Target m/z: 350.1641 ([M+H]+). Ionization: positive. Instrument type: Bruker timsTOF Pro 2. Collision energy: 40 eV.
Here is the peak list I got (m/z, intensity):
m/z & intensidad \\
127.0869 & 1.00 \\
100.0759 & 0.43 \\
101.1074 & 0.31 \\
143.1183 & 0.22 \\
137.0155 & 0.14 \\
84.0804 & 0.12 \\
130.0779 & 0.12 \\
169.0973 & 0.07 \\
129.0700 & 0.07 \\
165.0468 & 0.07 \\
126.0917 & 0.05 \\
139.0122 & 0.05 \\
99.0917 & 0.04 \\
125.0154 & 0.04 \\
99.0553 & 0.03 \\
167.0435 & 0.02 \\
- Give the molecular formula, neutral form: C18H24ClN3O2
- Substructures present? amide, urea, benzene ring, aryl chloride
- 2D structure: CC(=O)N1CCCN(C(=O)NCC2(c3ccc(Cl)cc3)CC2)CC1
